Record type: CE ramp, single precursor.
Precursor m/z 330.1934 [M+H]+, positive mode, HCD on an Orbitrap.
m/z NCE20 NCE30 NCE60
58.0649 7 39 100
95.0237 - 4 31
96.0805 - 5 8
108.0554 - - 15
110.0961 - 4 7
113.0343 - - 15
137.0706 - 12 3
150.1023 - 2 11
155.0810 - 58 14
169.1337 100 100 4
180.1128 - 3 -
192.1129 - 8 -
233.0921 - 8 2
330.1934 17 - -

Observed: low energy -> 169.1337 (C9H17N2O+) base peak; high energy -> 58.0649 (C3H8N+) base peak.
1. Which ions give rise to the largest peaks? 169.1337 C9H17N2O+; 150.1023 C8H12N3+; 137.0706 C7H9N2O+; 108.0554 C5H6N3+; 95.0237 C4H3N2O+; 58.0649 C3H8N+
2. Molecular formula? C17H23N5O2
3. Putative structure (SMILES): CC(=O)NCC1CCCN(Cc2noc(-c3cncc(C)c3)n2)C1
